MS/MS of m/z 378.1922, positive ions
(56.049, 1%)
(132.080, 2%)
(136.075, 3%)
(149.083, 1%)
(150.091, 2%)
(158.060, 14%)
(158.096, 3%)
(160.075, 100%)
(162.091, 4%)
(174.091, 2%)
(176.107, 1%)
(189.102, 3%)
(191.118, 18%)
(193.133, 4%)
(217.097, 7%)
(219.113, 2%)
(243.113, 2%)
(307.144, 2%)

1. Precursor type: [M+H]+
2. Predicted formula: C21H23N5O2
3. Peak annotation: 217.097 C12H13N2O2+; 191.118 C11H15N2O+; 162.091 C10H12NO+; 160.075 C10H10NO+; 158.060 C10H8NO+
4. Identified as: 1-(3-methoxyphenyl)-4-[1-(4-methylphenyl)-1H-1,2,3-triazole-4-carbonyl]piperazine
5. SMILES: COc1cccc(N2CCN(C(=O)c3cn(-c4ccc(C)cc4)nn3)CC2)c1
6. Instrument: Orbitrap ID-X
7. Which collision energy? NCE 30
